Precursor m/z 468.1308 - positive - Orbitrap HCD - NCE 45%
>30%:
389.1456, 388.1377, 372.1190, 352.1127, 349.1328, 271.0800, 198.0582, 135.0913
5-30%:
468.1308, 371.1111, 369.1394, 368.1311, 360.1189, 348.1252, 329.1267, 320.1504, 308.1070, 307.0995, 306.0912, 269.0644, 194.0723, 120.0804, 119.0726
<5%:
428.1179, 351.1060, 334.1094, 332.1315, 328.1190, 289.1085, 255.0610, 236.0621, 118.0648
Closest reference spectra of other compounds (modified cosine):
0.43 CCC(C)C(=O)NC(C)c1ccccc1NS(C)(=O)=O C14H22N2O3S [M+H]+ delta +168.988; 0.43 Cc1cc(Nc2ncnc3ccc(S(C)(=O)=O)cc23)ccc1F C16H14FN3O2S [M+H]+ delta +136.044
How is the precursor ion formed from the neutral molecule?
[M+H]+
Possible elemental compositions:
C11H24Cl2F5N7O3 (-0.6 ppm), C20H20F3N5O3S (-0.8 ppm), C19H25Cl2F6NO (+3.8 ppm); 159 CHNOPSFCl formulas within 5 ppm
MolecularFormula:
C20H20F3N5O3S
Top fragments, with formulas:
389.1456 C19H18F3N5O+; 271.0800 C11H10F3N4O+; 135.0913 C8H11N2+
Detected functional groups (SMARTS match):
phenol, aniline nitrogen, sulfonamide, benzene ring, pyrimidine, trifluoromethyl
Tentative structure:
O=S(C)(=O)N(C)c1cccc(CNc2nc(Nc3ccc(O)cc3)ncc2C(F)(F)F)c1
